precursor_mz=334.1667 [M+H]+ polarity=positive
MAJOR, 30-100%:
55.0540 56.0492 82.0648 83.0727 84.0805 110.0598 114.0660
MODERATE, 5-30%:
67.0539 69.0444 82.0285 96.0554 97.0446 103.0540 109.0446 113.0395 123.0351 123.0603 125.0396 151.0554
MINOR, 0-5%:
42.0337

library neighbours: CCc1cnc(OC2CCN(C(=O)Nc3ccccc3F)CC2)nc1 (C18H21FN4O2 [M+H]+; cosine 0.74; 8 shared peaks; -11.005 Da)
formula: C16H20FN5O2
fragments: 113.0395 C6H6FO+; 110.0598 C6H8NO+; 84.0805 C5H10N+; 83.0727 C5H9N+; 82.0648 C5H8N+; 67.0539 C5H7+; 56.0492 C3H6N+; 55.0540 C4H7+
diagnostic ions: 109.0446 = fluorobenzyl
groups: urea, benzene ring, pyrrolidine, aryl fluoride
smiles: Cn1cnc(CNC(=O)N2CCCC2COc2ccc(F)cc2)n1
instrument: Orbitrap ID-X
collision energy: NCE 60%
